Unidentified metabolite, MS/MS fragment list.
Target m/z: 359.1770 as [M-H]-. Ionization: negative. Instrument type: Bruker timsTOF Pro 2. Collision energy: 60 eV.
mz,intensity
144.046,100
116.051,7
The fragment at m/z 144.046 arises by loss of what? C14H17NO. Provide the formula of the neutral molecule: C23H24N2O2. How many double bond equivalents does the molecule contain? 13. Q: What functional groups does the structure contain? amide; benzene ring; pyridine. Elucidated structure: CCCN(C(=O)c1cc2ccccc2c(=O)[nH]1)C1CCc2ccccc2C1.
